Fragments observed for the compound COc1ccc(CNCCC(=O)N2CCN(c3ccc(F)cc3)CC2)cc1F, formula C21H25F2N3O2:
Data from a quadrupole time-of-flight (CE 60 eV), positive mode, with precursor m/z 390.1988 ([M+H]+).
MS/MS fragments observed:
#mass;rel_int
139.056;1.00
77.040;0.14
105.034;0.11
96.038;0.06
109.045;0.04
124.033;0.04
91.055;0.03
